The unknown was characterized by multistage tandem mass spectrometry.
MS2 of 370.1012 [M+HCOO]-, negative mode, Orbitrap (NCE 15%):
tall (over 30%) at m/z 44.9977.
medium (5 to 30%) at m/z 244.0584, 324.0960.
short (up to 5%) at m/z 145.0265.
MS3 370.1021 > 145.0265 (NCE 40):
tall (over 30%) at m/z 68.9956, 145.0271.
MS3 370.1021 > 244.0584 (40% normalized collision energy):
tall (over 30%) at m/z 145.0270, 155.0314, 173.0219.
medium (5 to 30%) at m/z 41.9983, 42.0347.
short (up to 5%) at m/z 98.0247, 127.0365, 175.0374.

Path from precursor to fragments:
C16H15F3N3O4- -(C9H11N3O4)-> C7H4F3-
1. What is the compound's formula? C15H14F3N3O2
2. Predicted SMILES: n12ccnc1CN(C(=O)C(O)c1cccc(C(F)(F)F)c1)CC2
